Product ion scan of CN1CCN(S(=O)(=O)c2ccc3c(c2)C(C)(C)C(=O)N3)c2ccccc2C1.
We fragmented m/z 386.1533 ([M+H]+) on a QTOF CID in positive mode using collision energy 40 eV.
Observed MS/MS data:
117.0579:514[C8H7N+] 118.0658:999[C8H8N+] 130.0658:358[C9H8N+] 132.0809:99[C9H10N+] 134.0844:100[C8H10N2+] 147.0924:219[C9H11N2+] 161.1081:227[C10H13N2+] 162.1153:131[C10H14N2+]
Ion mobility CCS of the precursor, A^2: 190.4
